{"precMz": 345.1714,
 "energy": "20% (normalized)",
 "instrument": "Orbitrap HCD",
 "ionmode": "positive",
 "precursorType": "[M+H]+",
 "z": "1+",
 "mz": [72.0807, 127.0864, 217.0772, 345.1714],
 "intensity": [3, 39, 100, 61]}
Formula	C18H21FN4O2
Fragments	217.0772 C12H10FN2O+, 127.0864 C6H11N2O+
Smiles	Cc1nn(-c2ccc(F)cc2)c(C)c1C(=O)N1CC(=O)N(C)C(C)C1
